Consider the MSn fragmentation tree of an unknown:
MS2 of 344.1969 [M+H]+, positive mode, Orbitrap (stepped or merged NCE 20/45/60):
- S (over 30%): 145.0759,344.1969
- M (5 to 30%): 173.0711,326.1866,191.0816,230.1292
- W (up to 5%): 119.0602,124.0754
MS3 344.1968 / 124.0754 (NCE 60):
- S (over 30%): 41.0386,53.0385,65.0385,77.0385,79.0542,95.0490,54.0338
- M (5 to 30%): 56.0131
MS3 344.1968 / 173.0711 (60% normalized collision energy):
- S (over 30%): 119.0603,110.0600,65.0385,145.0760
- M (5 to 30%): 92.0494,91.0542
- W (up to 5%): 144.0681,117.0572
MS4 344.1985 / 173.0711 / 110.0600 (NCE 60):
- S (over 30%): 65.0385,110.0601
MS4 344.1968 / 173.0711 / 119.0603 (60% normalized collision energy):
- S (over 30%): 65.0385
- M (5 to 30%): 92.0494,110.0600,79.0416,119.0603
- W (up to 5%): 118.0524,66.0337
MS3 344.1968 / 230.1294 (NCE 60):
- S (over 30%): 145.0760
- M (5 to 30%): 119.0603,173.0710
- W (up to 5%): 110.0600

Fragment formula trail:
C19H26N3O3+, minus C12H16N2O2 gives C7H10NO+
C19H26N3O3+, minus C9H17NO2 gives C10H9N2O+, minus C4HN gives C6H8NO+
C19H26N3O3+, minus C9H17NO2 gives C10H9N2O+, minus C3H2O gives C7H7N2+
C19H26N3O3+, minus C6H10O2 gives C13H16N3O+
Formula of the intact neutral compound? C19H25N3O3. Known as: 1-{2-methyl-1,9-dioxa-4-azaspiro[5.5]undecan-4-yl}-2-{8-methylimidazo[1,2-a]pyridin-2-yl}ethan-1-one. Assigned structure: Cc1cccn2cc(CC(=O)N3CC(C)OC4(CCOCC4)C3)nc12.
